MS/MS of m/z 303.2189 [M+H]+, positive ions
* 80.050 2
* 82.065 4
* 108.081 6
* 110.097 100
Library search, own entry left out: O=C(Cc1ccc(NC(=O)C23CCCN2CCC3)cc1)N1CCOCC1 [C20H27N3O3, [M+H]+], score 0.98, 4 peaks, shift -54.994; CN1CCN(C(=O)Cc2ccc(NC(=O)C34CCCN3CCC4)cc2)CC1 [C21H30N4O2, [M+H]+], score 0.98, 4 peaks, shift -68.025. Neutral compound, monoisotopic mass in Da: 302.2107. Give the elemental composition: C17H26N4O. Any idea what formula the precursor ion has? C17H27N4O+. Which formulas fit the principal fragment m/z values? 110.097 C7H12N+, 108.081 C7H10N+, 82.065 C5H8N+. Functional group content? amide; tertiary amine; pyrrolidine; pyrazole. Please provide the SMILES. Cc1c(NC(=O)C23CCCN2CCC3)cnn1C1CCCC1. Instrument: Bruker timsTOF Pro 2. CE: 60 eV. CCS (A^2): 182.3.
